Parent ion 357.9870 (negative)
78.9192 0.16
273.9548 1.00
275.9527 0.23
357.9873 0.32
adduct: [M-H]-
neutral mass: 358.9939
formula: C12H14BrN3O3S
fragments: 273.9548 C9H9BrNO2S-, 78.9192 Br-
diagnostic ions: 78.9192 = bromide
smiles: Cc1noc(C(C)NS(=O)(=O)c2ccc(Br)c(C)c2)n1
instrument: Bruker timsTOF Pro 2
collision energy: stepped 20/40/60 eV
ccs: 168.4
